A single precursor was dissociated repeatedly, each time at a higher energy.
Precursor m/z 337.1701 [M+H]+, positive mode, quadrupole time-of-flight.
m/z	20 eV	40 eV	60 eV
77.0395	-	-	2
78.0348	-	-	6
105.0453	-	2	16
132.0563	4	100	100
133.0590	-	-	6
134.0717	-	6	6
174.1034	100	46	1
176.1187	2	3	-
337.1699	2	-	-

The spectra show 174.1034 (C10H12N3+) as the strongest signal at low energy, with 132.0563 (C7H6N3+) taking its place at high energy.
Q: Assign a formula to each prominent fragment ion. 174.1034 C10H12N3+; 132.0563 C7H6N3+
Write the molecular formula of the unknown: C16H24N4O2S
Translate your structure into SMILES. CC(C)n1ncc2cc(CN3CCC(C)S(=O)(=O)CC3)cnc21
